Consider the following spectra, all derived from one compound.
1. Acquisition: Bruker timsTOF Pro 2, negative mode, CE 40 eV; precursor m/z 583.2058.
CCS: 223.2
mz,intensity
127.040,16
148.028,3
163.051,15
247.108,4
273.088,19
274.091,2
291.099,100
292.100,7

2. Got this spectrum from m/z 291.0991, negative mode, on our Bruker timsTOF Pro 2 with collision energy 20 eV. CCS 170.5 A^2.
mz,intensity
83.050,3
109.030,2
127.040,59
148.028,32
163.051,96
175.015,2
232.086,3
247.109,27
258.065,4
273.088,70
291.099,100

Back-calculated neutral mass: 292.1065 from 583.2058 as [2M-H]-; 292.1064 from 291.0991 as [M-H]-.
Assigned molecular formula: C14H16N2O5. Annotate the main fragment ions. from the [M-H]- precursor, 273.088 C14H13N2O4-; 247.109 C13H15N2O3-; 163.051 C8H7N2O2-; 148.028 C7H4N2O2-; 127.040 C6H7O3-. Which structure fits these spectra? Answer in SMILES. Cn1c(=O)oc2cc(NC(=O)CC(C)(C)C(=O)O)ccc21.
